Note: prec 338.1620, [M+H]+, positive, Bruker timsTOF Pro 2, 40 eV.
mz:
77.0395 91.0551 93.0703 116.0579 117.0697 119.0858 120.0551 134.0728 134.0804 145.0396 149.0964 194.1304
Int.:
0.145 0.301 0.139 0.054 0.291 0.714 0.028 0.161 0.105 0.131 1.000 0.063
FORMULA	C18H19N5O2
SMILES	COc1ccc(C)cc1C(C)NC(=O)c1ccccc1-n1cnnn1
